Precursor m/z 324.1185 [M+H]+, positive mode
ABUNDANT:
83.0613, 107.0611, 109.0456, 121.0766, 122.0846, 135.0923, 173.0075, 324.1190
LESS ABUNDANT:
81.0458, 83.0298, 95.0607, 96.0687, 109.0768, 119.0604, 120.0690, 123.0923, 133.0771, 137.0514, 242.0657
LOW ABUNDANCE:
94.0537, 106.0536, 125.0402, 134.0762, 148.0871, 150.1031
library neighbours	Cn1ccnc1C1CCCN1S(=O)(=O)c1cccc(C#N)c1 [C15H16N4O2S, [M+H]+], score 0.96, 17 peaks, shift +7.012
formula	C15H18FN3O2S
diagnostic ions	109.0456 = fluorobenzyl
smiles	c1(S(=O)(=O)N2CCCC2c2nccn2C)ccc(F)cc1C
name	2-[1-(4-fluoro-2-methylbenzenesulfonyl)pyrrolidin-2-yl]-1-methyl-1H-imidazole
instrument	Bruker timsTOF Pro 2
collision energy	40 eV
ccs	168.5
